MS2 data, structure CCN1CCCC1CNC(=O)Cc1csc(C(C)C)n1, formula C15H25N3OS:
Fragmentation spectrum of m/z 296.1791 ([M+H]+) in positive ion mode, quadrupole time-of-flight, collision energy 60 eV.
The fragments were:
+++ [30-100%]: 70.9951, 84.0808 [C5H10N+], 112.1124 [C7H14N+], 140.0532 [C7H10NS+]
++ [5-30%]: 70.0650 [C4H8N+], 82.0652 [C5H8N+], 98.0964 [C6H12N+], 110.0963 [C7H12N+], 152.0172 [C7H6NOS+], 153.0244 [C7H7NOS+], 168.0485 [C8H10NOS+]
+ [0-5%]: 67.0538 [C5H7+], 97.0885 [C6H11N+], 98.0054 [C4H4NS+], 98.9901, 125.0294 [C6H7NS+]
